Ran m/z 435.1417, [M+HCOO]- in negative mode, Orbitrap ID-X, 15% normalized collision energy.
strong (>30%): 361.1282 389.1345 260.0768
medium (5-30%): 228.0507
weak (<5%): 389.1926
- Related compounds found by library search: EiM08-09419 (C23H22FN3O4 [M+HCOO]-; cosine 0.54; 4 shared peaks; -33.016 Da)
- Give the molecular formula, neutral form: C20H18N6O3
- So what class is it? Benzene and substituted derivatives
- Which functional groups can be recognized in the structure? ester; amide; methoxy; benzene ring; indole
- Best-matching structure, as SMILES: COC(=O)C(Cc1c[nH]c2ccccc12)NC(=O)c1ccc(-n2cnnn2)cc1
